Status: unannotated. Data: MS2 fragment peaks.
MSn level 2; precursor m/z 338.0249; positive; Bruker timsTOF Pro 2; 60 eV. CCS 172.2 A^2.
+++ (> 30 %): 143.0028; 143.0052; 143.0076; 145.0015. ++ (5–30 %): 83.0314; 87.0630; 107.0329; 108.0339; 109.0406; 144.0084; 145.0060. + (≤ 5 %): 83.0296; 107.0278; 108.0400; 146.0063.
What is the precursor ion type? [M+H]+. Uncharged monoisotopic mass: 337.0187. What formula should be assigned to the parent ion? C12H14ClFNO5S+. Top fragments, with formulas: 143.0052 C7H5ClF+; 107.0278 C7H4F+. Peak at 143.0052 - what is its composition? C7H5ClF+. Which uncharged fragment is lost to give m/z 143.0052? C5H9NO5S. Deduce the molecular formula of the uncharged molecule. C12H13ClFNO5S. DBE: 6. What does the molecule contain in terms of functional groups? carboxylic acid; sulfonamide; benzene ring; morpholine; aryl fluoride; aryl chloride. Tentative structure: O=C(O)C1COCCN1S(=O)(=O)Cc1c(F)cccc1Cl.
